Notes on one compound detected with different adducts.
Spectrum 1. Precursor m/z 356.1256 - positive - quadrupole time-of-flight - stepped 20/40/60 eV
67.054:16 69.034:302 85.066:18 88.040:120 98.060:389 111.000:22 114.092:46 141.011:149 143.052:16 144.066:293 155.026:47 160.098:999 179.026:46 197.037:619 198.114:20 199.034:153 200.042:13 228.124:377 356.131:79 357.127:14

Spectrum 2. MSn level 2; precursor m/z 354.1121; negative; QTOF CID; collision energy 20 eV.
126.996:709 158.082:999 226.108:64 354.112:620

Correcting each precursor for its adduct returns 355.1183 from 356.1256 as [M+H]+, 355.1194 from 354.1121 as [M-H]-.
Q: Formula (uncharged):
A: C17H22ClNO5
Q: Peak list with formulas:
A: from the [M-H]- precursor, 226.108 C11H16NO4-, 158.082 C7H12NO3-, 126.996 C6H4ClO-
Q: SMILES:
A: O=C(O)CN(C(=O)CCCOc1ccccc1Cl)C1CCOCC1
